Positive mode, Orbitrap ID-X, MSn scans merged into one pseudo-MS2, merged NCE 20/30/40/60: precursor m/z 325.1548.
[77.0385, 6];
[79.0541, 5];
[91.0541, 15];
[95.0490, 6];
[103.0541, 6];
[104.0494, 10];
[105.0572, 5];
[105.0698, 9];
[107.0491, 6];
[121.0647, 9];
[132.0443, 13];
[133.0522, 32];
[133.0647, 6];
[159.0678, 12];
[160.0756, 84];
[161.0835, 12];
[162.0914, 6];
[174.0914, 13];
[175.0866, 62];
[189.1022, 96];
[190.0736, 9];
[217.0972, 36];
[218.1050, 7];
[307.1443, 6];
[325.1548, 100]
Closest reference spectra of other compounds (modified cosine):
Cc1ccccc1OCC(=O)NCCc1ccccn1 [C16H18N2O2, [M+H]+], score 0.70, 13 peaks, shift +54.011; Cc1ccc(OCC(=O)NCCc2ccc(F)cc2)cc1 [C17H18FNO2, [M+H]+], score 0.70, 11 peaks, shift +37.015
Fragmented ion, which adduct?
[M+H]+
Exact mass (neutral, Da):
324.1474
Which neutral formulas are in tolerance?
C19H20N2O3 (+0.4 ppm), C12H20N8OS (-1.7 ppm), C15H24F3O2P (+2.8 ppm), C14H29ClN2S2 (+4.5 ppm); 21 CHNOPSFCl formulas within 5 ppm
Molecular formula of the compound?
C19H20N2O3
Which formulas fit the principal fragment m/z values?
217.0972 C12H13N2O2+, 189.1022 C11H13N2O+, 175.0866 C10H11N2O+, 160.0756 C10H10NO+, 159.0678 C10H9NO+, 133.0522 C8H7NO+, 132.0443 C8H6NO+, 91.0541 C7H7+
What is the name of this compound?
N'-(8-methyl-2,3-dihydro-4H-chromen-4-ylidene)-2-(4-methylphenoxy)acetohydrazide
What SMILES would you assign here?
Cc1ccc(OCC(=O)NN=C2CCOc3c(C)cccc32)cc1
